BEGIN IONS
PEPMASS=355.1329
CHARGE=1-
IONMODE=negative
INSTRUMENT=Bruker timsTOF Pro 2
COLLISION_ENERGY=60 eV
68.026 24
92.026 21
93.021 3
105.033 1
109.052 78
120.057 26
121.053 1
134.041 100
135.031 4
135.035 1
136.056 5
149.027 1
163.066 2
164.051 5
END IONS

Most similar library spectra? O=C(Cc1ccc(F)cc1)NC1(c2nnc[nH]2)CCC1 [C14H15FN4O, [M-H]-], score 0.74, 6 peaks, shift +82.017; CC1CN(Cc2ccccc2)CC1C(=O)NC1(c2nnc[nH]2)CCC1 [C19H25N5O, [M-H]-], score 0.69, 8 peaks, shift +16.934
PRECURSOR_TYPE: [M-H]-
Neutral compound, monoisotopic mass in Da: 356.1397
What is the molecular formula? C17H17FN6O2
What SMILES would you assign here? Cc1cc(F)ccc1-n1cc(O)c(C(=O)NC2(c3nnc[nH]3)CCC2)n1
